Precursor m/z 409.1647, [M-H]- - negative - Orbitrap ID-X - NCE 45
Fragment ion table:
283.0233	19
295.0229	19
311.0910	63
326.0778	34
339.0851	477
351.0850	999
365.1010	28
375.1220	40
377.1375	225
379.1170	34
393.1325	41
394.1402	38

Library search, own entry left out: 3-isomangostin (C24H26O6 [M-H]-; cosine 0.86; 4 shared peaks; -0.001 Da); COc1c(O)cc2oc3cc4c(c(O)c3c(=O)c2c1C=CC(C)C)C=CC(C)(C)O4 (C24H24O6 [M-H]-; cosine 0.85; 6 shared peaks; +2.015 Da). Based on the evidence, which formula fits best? C24H26O6. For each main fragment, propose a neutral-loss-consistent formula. 394.1402 C23H22O6-; 393.1325 C23H21O6-; 379.1170 C22H19O6-; 377.1375 C23H21O5-; 375.1220 C23H19O5-; 339.0851 C19H15O6-; 326.0778 C18H14O6-; 311.0910 C18H15O5-. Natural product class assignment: Shikimates and Phenylpropanoids; Xanthones. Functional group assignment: phenol, methoxy, benzene ring, prenyl. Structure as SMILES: COc1c(O)cc2c(=O)c3c(O)cc(O)c(CC=C(C)C)c3oc2c1CC=C(C)C. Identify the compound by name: Cratoxyarborenone E. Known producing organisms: Cratoxylum sumatranum, Cratoxylum arborescens.
